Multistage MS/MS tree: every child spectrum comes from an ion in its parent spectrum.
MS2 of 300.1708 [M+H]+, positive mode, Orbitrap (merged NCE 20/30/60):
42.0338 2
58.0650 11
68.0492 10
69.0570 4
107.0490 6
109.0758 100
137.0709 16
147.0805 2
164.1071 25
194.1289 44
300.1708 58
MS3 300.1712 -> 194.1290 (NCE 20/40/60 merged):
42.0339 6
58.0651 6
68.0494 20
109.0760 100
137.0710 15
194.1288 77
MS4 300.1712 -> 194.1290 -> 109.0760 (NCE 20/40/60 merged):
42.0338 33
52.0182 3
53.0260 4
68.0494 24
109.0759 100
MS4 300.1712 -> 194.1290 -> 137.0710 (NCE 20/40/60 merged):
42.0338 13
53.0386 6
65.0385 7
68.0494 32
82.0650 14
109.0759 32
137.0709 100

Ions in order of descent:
C17H22N3O2+ -(C7H6O)-> C10H16N3O+ -(C4H7NO)-> C6H9N2+
C17H22N3O2+ -(C7H6O)-> C10H16N3O+ -(C3H7N)-> C7H9N2O+
- Empirical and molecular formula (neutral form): C17H21N3O2
- Structure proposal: Cc1n[nH]c(C)c1CC(=O)N1Cc2ccccc2OC(C)C1
